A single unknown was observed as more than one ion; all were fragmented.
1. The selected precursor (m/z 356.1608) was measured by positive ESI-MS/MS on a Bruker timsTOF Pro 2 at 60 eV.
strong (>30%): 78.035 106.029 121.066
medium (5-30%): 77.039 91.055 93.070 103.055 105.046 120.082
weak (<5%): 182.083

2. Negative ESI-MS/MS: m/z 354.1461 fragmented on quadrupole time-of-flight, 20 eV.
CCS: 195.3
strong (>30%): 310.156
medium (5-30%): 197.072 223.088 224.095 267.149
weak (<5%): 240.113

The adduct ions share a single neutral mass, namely 355.1535 from 356.1608 as [M+H]+; 355.1534 from 354.1461 as [M-H]-.
Which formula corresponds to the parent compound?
C19H21N3O4
Which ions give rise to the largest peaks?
from the [M-H]- precursor, 310.156 C18H20N3O2-; 240.113 C14H14N3O-; 223.088 C14H11N2O-; 197.072 C12H9N2O-
Propose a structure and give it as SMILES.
c1(NC(=O)c2ccncc2)ccc(C(C)NC(=O)C(C)(C)C(=O)O)cc1
